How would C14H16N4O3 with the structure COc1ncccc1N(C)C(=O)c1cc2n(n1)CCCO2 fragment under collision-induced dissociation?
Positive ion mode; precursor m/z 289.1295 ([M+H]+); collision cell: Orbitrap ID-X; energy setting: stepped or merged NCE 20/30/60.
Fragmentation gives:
68.0128 = 9
93.0444 = 4
95.0236 = 7
151.0501 = 25
169.0607 = 100
289.1296 = 12
